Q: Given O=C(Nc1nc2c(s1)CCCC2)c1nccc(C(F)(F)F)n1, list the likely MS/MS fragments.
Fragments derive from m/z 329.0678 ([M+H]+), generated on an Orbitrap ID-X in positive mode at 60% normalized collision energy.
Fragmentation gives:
79.054:145 99.035:39 149.032:362[C5H4F3N2+] 153.012:46[C6H5N2OS+] 165.027:79 181.043:999[C8H9N2OS+] 311.058:65[C13H10F3N4S+]
